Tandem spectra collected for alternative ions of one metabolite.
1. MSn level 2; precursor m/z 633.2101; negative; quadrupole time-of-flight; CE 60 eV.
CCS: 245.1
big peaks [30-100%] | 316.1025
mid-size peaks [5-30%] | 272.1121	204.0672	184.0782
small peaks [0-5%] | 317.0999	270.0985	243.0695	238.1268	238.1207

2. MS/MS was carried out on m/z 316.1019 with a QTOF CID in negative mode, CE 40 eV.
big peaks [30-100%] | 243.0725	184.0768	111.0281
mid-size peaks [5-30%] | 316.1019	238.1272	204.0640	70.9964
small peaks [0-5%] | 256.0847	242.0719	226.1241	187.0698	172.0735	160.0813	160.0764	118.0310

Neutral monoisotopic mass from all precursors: 317.1087 from 633.2101 as [2M-H]-, 317.1092 from 316.1019 as [M-H]-.
Elemental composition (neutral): C17H19NO3S. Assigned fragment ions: from the [M-H]- precursor, 243.0725 C14H13NOS-; 111.0281 C6H7S-. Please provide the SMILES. Cc1scc(C(=O)Nc2ccc(CC(C)C(=O)O)cc2)c1C. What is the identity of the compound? 3-[4-(4,5-dimethylthiophene-3-amido)phenyl]-2-methylpropanoic acid.
